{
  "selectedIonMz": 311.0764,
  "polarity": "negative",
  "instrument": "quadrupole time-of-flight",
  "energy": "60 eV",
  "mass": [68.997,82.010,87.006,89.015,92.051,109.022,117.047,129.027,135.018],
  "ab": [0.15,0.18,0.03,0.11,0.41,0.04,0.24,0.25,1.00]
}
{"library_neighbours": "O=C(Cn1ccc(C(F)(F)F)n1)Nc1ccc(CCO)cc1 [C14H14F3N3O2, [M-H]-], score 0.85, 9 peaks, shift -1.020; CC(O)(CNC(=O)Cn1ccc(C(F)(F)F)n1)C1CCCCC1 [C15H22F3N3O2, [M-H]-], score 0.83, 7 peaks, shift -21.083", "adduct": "[M-H]-", "candidate_formulas": "C13H11F3N4O2 (+0.9 ppm), C18H14ClFN2 (+2.3 ppm), C15H20O3S2 (-5.5 ppm), C13H20ClF2O2P (-6.6 ppm), C9H17ClF4N2O3 (-8.7 ppm); 62 CHNOPSFCl formulas within 10 ppm", "formula": "C13H11F3N4O2", "fragments": "135.018 C4H2F3N2-, 129.027 C5H3F2N2-, 92.051 C6H6N-, 89.015 C5HN2-, 68.997 CF3-", "smiles": "NC(=O)c1ccc(NC(=O)Cn2ccc(C(F)(F)F)n2)cc1"}
